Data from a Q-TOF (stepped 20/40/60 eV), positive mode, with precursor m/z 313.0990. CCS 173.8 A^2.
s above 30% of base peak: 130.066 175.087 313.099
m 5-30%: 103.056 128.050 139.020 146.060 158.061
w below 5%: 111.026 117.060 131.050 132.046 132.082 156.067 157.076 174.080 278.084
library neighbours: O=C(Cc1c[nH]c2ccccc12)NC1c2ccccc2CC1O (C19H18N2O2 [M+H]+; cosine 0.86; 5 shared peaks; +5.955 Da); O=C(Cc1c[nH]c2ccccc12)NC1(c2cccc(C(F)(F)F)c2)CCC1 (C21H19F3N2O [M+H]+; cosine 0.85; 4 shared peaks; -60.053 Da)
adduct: [M+H]+
formula: C17H13FN2O3
fragments: 157.076 C10H9N2+, 146.060 C9H8NO+, 139.020 C7H4FO2+, 128.050 C9H6N+
rdbe: 12
smiles: O=C(NCc1cc(=O)[nH]c2ccccc12)c1c(O)cccc1F
name: 2-fluoro-6-hydroxy-N-[(2-oxo-1,2-dihydroquinolin-4-yl)methyl]benzamide
